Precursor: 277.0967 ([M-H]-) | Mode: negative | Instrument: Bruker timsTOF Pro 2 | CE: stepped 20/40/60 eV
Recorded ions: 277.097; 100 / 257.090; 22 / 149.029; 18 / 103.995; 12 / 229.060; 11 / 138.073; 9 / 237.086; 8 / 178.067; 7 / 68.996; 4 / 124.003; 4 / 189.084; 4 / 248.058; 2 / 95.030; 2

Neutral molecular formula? C12H14F4N2O. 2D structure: CCN(CC(=O)NCC(F)(F)F)c1cccc(F)c1.
